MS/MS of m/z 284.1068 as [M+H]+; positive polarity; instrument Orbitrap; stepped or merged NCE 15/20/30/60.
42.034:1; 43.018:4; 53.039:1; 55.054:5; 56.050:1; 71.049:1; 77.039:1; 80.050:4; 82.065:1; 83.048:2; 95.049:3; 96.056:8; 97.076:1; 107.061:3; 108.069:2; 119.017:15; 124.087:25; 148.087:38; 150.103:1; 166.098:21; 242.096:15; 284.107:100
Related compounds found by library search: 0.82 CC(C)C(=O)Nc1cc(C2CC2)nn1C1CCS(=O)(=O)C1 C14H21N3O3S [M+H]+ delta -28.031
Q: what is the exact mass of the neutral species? 283.0991
Molecular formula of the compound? C12H17N3O3S
What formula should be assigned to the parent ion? C12H18N3O3S+
Anyone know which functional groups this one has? amide; sulfone; pyrazole
Structure, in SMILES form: C1CC(n2nc(C3CC3)cc2NC(C)=O)CS1(=O)=O
